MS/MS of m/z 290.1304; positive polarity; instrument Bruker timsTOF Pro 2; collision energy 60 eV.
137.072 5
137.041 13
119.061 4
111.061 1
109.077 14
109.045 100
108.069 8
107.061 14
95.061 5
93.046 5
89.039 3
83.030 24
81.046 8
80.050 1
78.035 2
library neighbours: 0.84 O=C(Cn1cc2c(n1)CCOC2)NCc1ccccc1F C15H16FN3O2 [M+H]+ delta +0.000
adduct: [M+H]+
formula: C15H16FN3O2
smiles: Cc1c(F)cccc1C(=O)NC1(c2ncc[nH]2)CCOC1
name: 3-fluoro-N-[3-(1H-imidazol-2-yl)oxolan-3-yl]-2-methylbenzamide
